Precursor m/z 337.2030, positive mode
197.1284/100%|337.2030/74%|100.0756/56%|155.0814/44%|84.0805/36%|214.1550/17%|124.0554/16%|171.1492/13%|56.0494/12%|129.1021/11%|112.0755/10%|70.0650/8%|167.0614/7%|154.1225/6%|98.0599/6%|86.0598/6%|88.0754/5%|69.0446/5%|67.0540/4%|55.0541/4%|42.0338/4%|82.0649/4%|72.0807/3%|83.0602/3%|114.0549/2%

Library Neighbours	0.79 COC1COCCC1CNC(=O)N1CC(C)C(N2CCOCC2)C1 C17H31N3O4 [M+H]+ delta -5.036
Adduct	[M+H]+
Candidate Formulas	C17H25FN4O2 (-1.3 ppm), C20H24N4O (+2.1 ppm), C18H29N2O2P (-2.8 ppm), C10H22F2N10O (+3.3 ppm), C16H32O5S (-3.9 ppm); 14 CHNOPSFCl formulas within 5 ppm
Formula	C17H25FN4O2
Precursor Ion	C17H26FN4O2+
Diagnostic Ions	100.0756 = methylene-morpholinium, 70.0650 = pyrrolinium (proline/pyrrolidine immonium)
Groups	tertiary amine; urea; pyridine; morpholine; pyrrolidine; aryl fluoride
Smiles	CC(NC(=O)N1CC(C)C(N2CCOCC2)C1)c1cncc(F)c1
Instrument	Orbitrap ID-X, MSn scans merged into one pseudo-MS2
Collision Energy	merged NCE 20/30/40/60
